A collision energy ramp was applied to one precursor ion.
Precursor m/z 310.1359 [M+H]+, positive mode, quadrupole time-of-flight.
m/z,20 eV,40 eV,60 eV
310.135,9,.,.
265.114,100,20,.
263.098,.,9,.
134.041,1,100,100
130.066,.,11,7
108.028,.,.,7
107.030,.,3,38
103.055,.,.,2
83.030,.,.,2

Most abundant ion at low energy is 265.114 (C17H14FN2+); at high energy it is 134.041 (C8H5FN+).
formula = C18H16FN3O
smiles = N#Cc1ccc(F)c(CN2Cc3ccccc3CC2C(N)=O)c1
